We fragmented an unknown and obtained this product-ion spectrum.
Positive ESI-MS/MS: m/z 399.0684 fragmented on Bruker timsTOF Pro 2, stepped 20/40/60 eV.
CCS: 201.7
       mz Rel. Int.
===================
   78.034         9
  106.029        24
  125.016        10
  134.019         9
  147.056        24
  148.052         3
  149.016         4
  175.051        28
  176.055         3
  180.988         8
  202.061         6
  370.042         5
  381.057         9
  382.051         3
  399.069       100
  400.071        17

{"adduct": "[M+H]+", "formula": "C19H15ClN4O2S", "smiles": "Cc1cc(C(=O)Nc2ncc(Cc3cccc(Cl)c3)s2)c2c(C)noc2n1"}
